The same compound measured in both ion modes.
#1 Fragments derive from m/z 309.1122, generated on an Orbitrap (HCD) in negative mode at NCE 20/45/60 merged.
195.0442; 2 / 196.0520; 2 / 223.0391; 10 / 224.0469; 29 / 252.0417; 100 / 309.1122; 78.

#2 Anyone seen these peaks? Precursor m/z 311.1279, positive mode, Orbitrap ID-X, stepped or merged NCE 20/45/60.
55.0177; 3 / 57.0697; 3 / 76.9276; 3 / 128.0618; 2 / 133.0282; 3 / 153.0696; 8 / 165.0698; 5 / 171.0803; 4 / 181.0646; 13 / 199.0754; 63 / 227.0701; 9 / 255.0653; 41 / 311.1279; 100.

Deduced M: 310.1195 from 309.1122 as [M-H]-, 310.1206 from 311.1279 as [M+H]+.
Which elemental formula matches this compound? C19H18O4. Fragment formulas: from the [M+H]+ precursor, 255.0653 C15H11O4+, 227.0701 C14H11O3+, 57.0697 C4H9+. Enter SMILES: c1cc(-c2cc3ccc(O)cc3oc2=O)ccc1OCCCC.
